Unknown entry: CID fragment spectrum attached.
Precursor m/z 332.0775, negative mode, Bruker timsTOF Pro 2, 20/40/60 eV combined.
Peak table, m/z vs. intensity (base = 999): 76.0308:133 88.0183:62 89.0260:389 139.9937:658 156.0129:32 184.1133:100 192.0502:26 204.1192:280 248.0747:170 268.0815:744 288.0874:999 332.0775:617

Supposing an [M-H]- ion, M works out to 332.0775 + 1.0073 = 333.0848 Da.
Mass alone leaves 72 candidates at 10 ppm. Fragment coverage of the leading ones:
C14H17F2NO4S +0.4 ppm, 100%
C9H18ClF2N5O2S +3.0 ppm, 97%
C11H18F3NO5S -3.0 ppm, 98%
C8H21FN5O2PS2 -3.2 ppm, 97%
C17H16FNO3S +3.9 ppm, 100%
Both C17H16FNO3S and C14H17F2NO4S rationalize the MS/MS pattern to the same extent, and the correct formula is C14H17F2NO4S (+0.4 ppm, RDBE 6).
Here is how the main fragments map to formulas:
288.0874 C13H16F2NO2S-, loss of carbon dioxide (CO2)
268.0815 C13H15FNO2S-, loss of CHFO2
248.0747 C13H14NO2S-, loss of CH2F2O2
156.0129 C6H6NO2S-, loss of C8H10F2O2
139.9937 C6H4O2S-, loss of C8H12F2NO2
76.0308 C6H4-, loss of C8H12F2NO4S
Parts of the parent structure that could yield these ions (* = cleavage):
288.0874 *c1ccc(S(=O)(=O)NCC2CCCC(F)C2)c(F)c1
Everything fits O=C(O)c1ccc(S(=O)(=O)NCC2CCCC(F)C2)c(F)c1, a C14H17F2NO4S molecule.
